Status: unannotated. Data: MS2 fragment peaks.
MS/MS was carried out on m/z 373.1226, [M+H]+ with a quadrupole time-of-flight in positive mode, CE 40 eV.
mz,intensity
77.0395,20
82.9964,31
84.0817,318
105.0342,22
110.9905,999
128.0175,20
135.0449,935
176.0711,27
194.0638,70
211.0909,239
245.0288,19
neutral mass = 372.1144
fragments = 211.0909 C10H15N2OS+, 194.0638 C10H12NOS+, 135.0449 C8H7O2+, 110.9905 C5H3OS+, 84.0817 C5H10N+
diagnostic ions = 135.0449 = methylenedioxybenzyl or methoxybenzoyl, 84.0817 = tetrahydropyridinium (piperidine type)
formula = C19H20N2O4S
name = N-{1-[2-(1,3-dioxaindan-5-yl)acetyl]piperidin-4-yl}thiophene-3-carboxamide
smiles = O=C(NC1CCN(C(=O)Cc2ccc3c(c2)OCO3)CC1)c1ccsc1
